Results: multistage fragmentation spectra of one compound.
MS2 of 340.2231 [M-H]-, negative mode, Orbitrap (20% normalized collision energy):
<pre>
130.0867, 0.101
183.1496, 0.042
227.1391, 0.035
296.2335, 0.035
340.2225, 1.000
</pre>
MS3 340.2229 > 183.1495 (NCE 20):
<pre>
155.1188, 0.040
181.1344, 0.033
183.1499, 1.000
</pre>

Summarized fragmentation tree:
C17H30N3O4- -(C7H11NO3)-> C10H19N2O-
Which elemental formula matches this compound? C17H31N3O4. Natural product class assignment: Amino acids and Peptides; Small peptides; Dipeptides. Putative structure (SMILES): CCC(C)C(N)C(=O)N1CCCC1C(=O)NC(C(=O)O)C(C)CC. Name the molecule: diprotin A.
